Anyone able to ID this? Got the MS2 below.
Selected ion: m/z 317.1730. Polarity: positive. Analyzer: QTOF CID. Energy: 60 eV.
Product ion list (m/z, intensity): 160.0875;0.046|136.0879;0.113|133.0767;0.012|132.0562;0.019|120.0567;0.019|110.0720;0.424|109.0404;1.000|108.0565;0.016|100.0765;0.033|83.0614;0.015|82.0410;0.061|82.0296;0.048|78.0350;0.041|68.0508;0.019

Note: [M+H]+ assumed; M = 317.1730 - 1.0073 = 316.1657 Da.
Considering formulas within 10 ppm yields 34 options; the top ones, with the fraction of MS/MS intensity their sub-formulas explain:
C12H21FN6O3 -0.6 ppm, 98%
C13H25N4O3P -2.2 ppm, 97%
C15H20N6O2 +3.0 ppm, 100%
C12H24N6O2S -7.7 ppm, 97%
Preferred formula C15H20N6O2 -- +3.0 ppm, RDBE 9, strongest fragment support.
With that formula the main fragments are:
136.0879 C7H10N3+, loss of C8H11N3O2
110.0720 C5H8N3+, loss of C10H13N3O2
109.0404 C5H5N2O+, loss of C10H16N4O
82.0410 C3H4N3+, loss of C12H17N3O2
82.0296 C4H4NO+, loss of C11H17N5O
Substructures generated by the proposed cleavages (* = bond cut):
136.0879 *CC(*)c1nc(C2CC2)n[nH]1
110.0720 *c1nc(C2CC2)n[nH]1
109.0404 *C(=O)c1cn[nH]c1C
The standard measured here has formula C15H20N6O2 and structure COC1CC(c2nc(C3CC3)n[nH]2)N(C(=O)c2cn[nH]c2C)C1.
